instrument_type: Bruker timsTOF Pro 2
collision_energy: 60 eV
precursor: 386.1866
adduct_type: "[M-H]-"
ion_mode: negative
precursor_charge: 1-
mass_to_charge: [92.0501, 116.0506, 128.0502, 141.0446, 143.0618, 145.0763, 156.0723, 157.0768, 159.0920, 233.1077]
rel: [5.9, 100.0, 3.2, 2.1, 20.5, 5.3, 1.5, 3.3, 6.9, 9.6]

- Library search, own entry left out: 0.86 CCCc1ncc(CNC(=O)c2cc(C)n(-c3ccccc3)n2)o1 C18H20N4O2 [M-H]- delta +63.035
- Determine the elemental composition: C24H25N3O2
- State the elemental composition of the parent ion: C24H24N3O2-
- Fragment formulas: 233.1077 C16H13N2-, 143.0618 C9H7N2-, 116.0506 C8H6N-
- What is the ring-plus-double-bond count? 14
- Deduced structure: Cc1ccc(-c2nn(-c3ccccc3)cc2CNC2CC3(C2)CC3C(=O)O)cc1
